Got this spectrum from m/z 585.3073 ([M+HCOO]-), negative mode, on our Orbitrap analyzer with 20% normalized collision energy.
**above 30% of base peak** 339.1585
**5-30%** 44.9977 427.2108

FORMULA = C32H44O7
CLASS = Pregnane steroids
SMILES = CC(C)C(=O)OCC(=O)C12OC(C3CCCCC3)OC1CC1C3CCC4=CC(=O)C=CC4(C)C3C(O)CC12C
NAME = Ciclesonide
